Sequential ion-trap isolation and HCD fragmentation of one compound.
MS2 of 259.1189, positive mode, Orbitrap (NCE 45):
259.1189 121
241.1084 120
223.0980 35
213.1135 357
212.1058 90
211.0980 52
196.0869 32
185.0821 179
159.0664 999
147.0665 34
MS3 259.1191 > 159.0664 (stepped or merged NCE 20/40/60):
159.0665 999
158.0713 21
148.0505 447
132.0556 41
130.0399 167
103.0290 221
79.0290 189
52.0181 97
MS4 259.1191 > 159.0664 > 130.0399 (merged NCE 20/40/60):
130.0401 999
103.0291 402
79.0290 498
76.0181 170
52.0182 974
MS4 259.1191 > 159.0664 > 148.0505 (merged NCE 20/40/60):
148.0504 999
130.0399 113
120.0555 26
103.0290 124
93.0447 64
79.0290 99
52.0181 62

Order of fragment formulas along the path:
C13H15N4O2+ -(C5H8O2)-> C8H7N4+ -(CH3N)-> C7H4N3+
1. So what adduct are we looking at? [M+H]+
2. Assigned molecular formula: C13H14N4O2
3. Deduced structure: O=C(O)C1CCN(c2ccc3nccnc3n2)CC1
